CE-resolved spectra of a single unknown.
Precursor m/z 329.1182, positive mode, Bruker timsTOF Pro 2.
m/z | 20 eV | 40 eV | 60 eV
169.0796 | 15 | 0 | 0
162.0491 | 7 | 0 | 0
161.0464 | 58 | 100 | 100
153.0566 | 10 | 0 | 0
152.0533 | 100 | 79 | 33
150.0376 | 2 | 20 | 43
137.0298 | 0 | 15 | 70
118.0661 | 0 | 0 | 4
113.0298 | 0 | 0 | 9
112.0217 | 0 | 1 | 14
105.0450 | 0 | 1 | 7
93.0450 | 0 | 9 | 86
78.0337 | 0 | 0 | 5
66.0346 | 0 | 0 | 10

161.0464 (C7H5N4O+) becomes the base peak at high energy, while 152.0533 (C8H10NS+) holds that role at low energy.
1. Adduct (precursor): [M+H]+
2. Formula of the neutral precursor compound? C15H16N6OS
3. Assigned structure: Cc1csc(C(NC(=O)Nc2nnc3ccccn23)C2CC2)n1
